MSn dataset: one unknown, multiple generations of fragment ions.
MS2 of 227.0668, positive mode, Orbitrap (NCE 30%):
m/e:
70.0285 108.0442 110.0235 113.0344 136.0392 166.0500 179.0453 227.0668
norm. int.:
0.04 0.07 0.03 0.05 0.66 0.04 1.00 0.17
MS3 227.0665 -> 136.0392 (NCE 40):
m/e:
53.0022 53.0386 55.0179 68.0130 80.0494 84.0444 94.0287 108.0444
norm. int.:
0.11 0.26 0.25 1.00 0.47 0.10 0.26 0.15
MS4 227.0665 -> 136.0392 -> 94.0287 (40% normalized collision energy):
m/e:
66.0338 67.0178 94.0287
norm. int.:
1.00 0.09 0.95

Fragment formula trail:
C9H11N2O5+ -(C2H5NO3)-> C7H6NO2+ -(C2H2O)-> C5H4NO+
Question: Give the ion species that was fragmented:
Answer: [M+H]+
Question: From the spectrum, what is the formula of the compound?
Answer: C9H10N2O5
Question: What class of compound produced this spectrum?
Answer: Organoheterocyclic compounds > Diazines > Pyrimidines and pyrimidine derivatives
Question: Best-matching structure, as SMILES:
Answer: O=c1ccn2c(n1)OC1C(O)C(CO)OC12
Question: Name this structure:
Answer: (6S)-5-hydroxy-4-(hydroxymethyl)-3,7-dioxa-1,9-diazatricyclo(6.4.0.02,6)dodeca-8,11-dien-10-one
